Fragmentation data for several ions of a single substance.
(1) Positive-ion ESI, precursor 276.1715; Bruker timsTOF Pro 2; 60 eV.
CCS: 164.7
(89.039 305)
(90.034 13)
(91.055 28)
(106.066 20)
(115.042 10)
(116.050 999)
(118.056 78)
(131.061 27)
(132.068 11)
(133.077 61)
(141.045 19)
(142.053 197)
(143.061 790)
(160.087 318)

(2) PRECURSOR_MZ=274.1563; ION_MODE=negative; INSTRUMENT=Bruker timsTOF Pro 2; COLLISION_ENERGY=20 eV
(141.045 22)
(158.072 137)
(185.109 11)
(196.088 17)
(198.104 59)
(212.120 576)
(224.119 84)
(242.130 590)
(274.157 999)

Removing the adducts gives 275.1642 from 276.1715 as [M+H]+, 275.1636 from 274.1563 as [M-H]-.
formula: C15H21N3O2
fragments: from the [M-H]- precursor, 242.130 C14H16N3O-; 224.119 C14H14N3-; 212.120 C13H14N3-; 198.104 C12H12N3-; 158.072 C9H8N3-
smiles: COCC(C)(CCO)Nc1ncnc2c(C)cccc12
